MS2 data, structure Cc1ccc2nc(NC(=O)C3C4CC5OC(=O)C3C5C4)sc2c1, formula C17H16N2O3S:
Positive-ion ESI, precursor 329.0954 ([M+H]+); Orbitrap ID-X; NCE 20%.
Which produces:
165.048; 19
329.096; 100
